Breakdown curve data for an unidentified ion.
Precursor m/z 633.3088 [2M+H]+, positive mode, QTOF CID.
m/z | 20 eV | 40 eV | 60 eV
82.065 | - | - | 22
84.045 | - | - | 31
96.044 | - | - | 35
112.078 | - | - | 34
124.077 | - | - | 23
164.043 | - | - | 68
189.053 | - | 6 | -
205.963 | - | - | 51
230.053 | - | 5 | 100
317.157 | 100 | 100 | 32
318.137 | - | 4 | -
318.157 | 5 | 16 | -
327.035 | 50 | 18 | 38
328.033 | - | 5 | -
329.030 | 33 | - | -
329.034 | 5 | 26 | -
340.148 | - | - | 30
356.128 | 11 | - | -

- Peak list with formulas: 164.043 C5H5F3N3+; 96.044 C5H6NO+; 84.045 C4H6NO+; 82.065 C5H8N+
- Chemical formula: C14H19F3N4O
- What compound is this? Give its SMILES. CC(C)(C)C1NC(=O)CCC1Nc1nccc(C(F)(F)F)n1
